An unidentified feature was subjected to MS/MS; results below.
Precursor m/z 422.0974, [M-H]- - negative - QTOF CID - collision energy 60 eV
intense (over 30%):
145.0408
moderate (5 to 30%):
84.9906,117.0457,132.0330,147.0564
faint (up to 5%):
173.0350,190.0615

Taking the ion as [M-H]-, the neutral mass is 422.0974 + 1.0073 = 423.1047 Da.
Taking C19H16F3N3O5 from the 218 candidates at 10 ppm (+1.1 ppm error, RDBE 12).
Product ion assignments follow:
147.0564 C8H7N2O-, loss of C11H8F3NO4
145.0408 C8H5N2O-, loss of C11H10F3NO4
132.0330 C7H4N2O-, loss of C12H11F3NO4
117.0457 C7H5N2-, loss of C12H10F3NO5
84.9906 CF3O-, loss of C18H15N3O4
Q: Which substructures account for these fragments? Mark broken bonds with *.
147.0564 *Cn1c(=O)[nH]c2ccccc21
145.0408 *Cn1c(=O)[nH]c2ccccc21
132.0330 *n1c(=O)[nH]c2ccccc21
84.9906 *OC(F)(F)F
So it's O=C(O)CC(NC(=O)Cn1c(=O)[nH]c2ccccc21)c1ccc(OC(F)(F)F)cc1, which fits C19H16F3N3O5.
Mirror-image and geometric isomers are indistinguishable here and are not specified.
